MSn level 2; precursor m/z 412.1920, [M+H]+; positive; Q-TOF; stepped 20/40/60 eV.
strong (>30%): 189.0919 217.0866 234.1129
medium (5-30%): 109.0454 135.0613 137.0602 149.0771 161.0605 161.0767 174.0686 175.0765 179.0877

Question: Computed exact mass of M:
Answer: 411.1846
Question: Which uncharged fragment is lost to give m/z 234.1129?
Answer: C11H11FO
Question: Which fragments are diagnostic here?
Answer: 109.0454 = fluorobenzyl
Question: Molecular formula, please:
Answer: C24H26FNO4
Question: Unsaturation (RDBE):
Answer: 12
Question: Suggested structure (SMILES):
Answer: COc1ccc2c(c1)C1(CCO2)CC1C(=O)NC1(c2cccc(F)c2)CCOCC1
